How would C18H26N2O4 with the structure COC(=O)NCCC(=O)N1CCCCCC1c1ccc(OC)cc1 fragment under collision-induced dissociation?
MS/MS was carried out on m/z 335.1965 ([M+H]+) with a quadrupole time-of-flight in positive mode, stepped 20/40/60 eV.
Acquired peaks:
206.1546 100 C13H20NO+
121.0653 72 C8H9O+
130.0503 58 C5H8NO3+
88.0399 44 C3H6NO2+
335.1974 39 C18H27N2O4+
303.1716 14 C17H23N2O3+
98.0969 8 C6H12N+
189.1279 8 C13H17O+
147.0807 8 C10H11O+
98.0240 7 C4H4NO2+
91.0546 5 C7H7+
195.1136 4 C10H15N2O2+
77.0393 2 C6H5+
Collision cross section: 180.7
